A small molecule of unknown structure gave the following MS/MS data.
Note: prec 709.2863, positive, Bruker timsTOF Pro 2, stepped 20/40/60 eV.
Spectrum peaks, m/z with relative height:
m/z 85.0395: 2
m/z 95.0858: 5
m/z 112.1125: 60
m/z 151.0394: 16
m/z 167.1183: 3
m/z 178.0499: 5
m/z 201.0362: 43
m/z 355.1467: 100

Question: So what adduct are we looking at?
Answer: [2M+H]+
Question: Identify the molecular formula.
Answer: C17H20F2N2O4
Question: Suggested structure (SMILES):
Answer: O=C(NCc1cc2c(cc1OC(F)F)OCO2)NCC1(C2CC2)CC1
Question: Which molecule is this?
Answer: 3-({[1,1'-bi(cyclopropane)]-1-yl}methyl)-1-{[6-(difluoromethoxy)-1,3-dioxaindan-5-yl]methyl}urea
